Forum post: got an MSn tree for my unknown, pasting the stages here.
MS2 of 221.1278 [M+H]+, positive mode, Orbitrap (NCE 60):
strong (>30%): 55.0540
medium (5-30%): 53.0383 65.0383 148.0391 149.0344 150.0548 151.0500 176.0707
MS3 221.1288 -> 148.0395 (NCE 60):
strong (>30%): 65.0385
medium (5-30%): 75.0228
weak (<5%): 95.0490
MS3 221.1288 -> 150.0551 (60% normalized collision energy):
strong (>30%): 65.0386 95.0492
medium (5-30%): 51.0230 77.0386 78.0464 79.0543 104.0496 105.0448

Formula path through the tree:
C12H17N2O2+ -(C4H11N)-> C8H6NO2+
C12H17N2O2+ -(C4H9N)-> C8H8NO2+
Formula: C12H16N2O2
Smiles: NC1CCN(c2ccc(C(=O)O)cc2)CC1
